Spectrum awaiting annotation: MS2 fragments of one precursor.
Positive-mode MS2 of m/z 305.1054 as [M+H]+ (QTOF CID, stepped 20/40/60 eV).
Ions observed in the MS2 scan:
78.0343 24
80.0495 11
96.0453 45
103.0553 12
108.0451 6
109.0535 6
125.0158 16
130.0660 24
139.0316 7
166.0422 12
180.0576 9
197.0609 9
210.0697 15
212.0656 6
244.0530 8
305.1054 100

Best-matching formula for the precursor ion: C16H18ClN2O2+. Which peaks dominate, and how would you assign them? 210.0697 C11H13ClNO+; 130.0660 C9H8N+; 125.0158 C7H6Cl+; 96.0453 C5H6NO+; 78.0343 C5H4N+. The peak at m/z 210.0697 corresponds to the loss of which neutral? C5H5NO. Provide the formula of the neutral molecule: C16H17ClN2O2. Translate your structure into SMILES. O=c1cc(CN2CCOC(c3ccc(Cl)cc3)C2)cc[nH]1. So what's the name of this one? 4-{[(2R)-2-(4-chlorophenyl)morpholin-4-yl]methyl}-1,2-dihydropyridin-2-one.
